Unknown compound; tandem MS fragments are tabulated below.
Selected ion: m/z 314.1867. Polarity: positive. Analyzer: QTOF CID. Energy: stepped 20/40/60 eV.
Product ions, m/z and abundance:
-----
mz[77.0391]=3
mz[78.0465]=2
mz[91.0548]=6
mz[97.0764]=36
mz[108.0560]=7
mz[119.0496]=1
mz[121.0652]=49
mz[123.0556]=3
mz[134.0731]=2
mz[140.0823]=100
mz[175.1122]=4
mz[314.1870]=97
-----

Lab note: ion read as [M+H]+, so M = 314.1867 - 1.0073 = 313.1794 Da.
Even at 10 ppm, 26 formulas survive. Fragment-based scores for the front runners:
C11H23N9S -0.9 ppm, 100%
C18H23N3O2 +1.3 ppm, 100%
C13H24ClN7 +4.0 ppm, 100%
C14H19N9 +9.8 ppm, 100%
Coverage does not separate C18H23N3O2 from C14H19N9; the formula is C18H23N3O2 (+1.3 ppm, RDBE 9).
Fragments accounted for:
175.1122 C12H15O+, loss of C6H9N3O
140.0823 C6H10N3O+, loss of C12H14O
121.0652 C8H9O+, loss of C10H15N3O
108.0560 C5H6N3+, loss of C13H18O2
97.0764 C5H9N2+, loss of C13H15NO2
91.0548 C7H7+, loss of C11H17N3O2; benzyl/tropylium
Putative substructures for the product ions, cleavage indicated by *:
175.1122 *C(c1ccc(OC)cc1)C1CCC1
140.0823 *NC(=O)c1cnc(C)n1C
121.0652 *C(*)c1ccc(OC)cc1
97.0764 *c1cnc(C)n1C
The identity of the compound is COc1ccc(C(NC(=O)c2cnc(C)n2C)C2CCC2)cc1, formula C18H23N3O2.
